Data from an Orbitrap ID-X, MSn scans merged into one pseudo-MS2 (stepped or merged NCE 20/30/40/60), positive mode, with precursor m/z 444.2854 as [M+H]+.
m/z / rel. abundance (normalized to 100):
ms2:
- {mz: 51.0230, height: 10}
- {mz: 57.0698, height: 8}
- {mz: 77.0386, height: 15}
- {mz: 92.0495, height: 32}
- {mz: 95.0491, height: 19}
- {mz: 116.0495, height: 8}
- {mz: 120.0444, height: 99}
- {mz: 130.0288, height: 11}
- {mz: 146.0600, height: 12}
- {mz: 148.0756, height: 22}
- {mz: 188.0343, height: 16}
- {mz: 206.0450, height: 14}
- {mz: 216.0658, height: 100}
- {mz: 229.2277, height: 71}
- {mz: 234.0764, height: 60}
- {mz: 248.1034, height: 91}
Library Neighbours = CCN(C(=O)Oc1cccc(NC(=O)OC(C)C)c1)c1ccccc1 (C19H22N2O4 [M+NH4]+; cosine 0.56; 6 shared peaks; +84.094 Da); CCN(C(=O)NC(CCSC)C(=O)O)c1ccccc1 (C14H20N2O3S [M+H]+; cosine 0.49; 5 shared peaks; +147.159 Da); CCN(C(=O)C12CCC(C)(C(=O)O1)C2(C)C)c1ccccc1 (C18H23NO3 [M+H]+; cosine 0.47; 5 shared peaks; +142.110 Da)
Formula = C25H37N3O4
Fragments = 248.1034 C12H14N3O3+; 229.2277 C13H29N2O+; 216.0658 C12H10NO3+
Diagnostic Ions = 77.0386 = phenyl
Smiles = c12ccccc1n(CC)c(=O)c(C(=O)NNC(=O)CCCCCCCCCCCC)c2O
